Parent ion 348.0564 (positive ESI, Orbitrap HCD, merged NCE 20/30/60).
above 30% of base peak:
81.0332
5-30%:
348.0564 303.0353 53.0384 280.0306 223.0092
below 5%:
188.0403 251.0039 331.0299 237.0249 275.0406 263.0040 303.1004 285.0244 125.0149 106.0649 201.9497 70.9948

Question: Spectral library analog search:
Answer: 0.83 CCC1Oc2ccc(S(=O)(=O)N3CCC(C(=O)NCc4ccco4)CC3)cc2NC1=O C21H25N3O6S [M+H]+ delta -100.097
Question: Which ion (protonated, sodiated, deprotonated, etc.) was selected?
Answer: [M+H]+
Question: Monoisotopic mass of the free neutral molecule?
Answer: 347.0495
Question: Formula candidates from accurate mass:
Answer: C14H10FN5O3S (+0.8 ppm), C16H14ClN3O2S (-1.2 ppm), C11H15Cl2N7S (+1.3 ppm), C10H13ClF3N3O5 (-1.3 ppm), C11H17ClF3N3S2 (-3.8 ppm); 53 CHNOPSFCl formulas within 5 ppm
Question: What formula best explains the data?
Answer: C16H14ClN3O2S
Question: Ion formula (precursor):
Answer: C16H15ClN3O2S+
Question: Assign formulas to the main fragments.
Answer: 280.0306 C12H11ClN3OS+; 223.0092 C10H8ClN2S+; 188.0403 C10H8N2S+; 81.0332 C5H5O+; 53.0384 C4H5+
Question: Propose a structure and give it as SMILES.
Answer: O=C(Cc1csc(Nc2cccc(Cl)c2)n1)NCc1ccco1
